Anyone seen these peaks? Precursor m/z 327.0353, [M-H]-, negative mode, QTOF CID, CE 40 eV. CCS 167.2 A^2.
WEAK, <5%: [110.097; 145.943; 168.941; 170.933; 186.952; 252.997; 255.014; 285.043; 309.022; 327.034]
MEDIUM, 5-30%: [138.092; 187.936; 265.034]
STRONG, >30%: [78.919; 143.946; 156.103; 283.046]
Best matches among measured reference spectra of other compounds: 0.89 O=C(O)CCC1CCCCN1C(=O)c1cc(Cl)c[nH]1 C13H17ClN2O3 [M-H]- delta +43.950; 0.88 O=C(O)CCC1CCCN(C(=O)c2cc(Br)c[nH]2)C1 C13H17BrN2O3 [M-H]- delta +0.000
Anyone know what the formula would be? C13H17BrN2O3
Major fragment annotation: 283.046 C12H16BrN2O-; 265.034 C12H14BrN2-; 186.952 C5H4BrN2O-; 170.933 C5H2BrNO-; 156.103 C8H14NO2-; 143.946 C4H3BrN-; 138.092 C8H12NO-; 78.919 Br-
Index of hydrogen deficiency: 6
Proposed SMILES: O=C(O)CCC1CCCCN1C(=O)c1cc(Br)c[nH]1
